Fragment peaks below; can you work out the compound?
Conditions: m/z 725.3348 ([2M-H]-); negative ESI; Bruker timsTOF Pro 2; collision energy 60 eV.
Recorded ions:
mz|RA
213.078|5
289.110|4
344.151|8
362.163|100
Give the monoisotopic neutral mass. 363.1695. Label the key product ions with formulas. 362.163 C20H20N5O2-, 344.151 C20H18N5O-, 289.110 C17H13N4O-, 213.078 C11H9N4O-. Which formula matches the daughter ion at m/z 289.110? C17H13N4O-. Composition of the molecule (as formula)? C20H21N5O2. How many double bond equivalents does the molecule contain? 13. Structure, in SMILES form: c1ccc(NC(=O)c2ccc(CNC(C)=O)cc2)c(-c2nc(CC)n[nH]2)c1.
